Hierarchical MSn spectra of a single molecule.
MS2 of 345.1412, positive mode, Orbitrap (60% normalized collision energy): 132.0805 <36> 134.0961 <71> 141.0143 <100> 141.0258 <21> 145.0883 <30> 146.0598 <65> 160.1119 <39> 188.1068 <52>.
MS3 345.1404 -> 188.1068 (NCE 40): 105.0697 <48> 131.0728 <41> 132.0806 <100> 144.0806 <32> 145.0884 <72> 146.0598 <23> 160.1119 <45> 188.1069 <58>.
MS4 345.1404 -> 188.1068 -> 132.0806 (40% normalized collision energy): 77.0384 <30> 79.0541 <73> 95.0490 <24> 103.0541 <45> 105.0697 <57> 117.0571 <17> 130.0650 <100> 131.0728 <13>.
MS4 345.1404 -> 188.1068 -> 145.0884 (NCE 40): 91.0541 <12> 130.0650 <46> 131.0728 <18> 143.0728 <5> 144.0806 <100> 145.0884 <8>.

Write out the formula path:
C19H19F2N2O2+ -(C7H5F2NO)-> C12H14NO+ -(C3H4O)-> C9H10N+
C19H19F2N2O2+ -(C7H5F2NO)-> C12H14NO+ -(C2H3O)-> C10H11N+
Question: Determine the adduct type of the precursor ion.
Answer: [M+H]+
Question: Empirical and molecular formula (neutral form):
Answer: C19H18F2N2O2
Question: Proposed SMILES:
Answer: Cc1ccc(N2CCC(NC(=O)c3cc(F)cc(F)c3)C2=O)cc1C
